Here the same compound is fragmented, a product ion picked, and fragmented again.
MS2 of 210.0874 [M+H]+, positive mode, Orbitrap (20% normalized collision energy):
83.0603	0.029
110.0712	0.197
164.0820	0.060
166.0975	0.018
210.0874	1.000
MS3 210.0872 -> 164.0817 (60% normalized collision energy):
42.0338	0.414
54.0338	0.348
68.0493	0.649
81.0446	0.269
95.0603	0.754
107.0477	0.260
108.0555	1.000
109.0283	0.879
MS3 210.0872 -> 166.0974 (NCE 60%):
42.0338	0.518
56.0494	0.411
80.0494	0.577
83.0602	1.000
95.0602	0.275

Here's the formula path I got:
C9H12N3O3+ -(CH2O2)-> C8H10N3O+
C9H12N3O3+ -(CO2)-> C8H12N3O+
1. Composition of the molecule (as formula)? C9H11N3O3
2. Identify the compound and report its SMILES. Cn1cc(N2CC(C(=O)O)CC2=O)cn1
